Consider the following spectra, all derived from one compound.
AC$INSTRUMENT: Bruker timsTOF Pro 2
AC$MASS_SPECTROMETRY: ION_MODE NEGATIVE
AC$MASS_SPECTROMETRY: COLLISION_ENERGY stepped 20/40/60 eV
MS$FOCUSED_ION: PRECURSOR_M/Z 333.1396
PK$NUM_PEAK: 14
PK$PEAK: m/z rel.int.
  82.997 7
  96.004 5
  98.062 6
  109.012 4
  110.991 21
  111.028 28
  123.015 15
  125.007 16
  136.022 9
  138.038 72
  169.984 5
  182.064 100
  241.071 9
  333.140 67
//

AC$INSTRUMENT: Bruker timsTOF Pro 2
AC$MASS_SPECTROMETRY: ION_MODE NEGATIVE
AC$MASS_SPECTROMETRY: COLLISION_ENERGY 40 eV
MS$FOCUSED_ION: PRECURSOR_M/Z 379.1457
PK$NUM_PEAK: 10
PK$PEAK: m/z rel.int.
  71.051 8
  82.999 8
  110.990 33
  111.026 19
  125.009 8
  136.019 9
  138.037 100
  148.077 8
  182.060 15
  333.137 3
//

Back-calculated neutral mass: 334.1469 from 333.1396 as [M-H]-; 334.1475 from 379.1457 as [M+HCOO]-.
Formula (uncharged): C16H22N4O2S. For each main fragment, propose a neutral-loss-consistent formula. from the [M+HCOO]- precursor, 333.137 C16H21N4O2S-, 138.037 C7H8NS-, 110.990 C5H3OS-, 71.051 C4H7O-. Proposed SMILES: CC1CN(C(=O)Nc2cnn(C(C)C)c2)CC(c2ccsc2)O1.
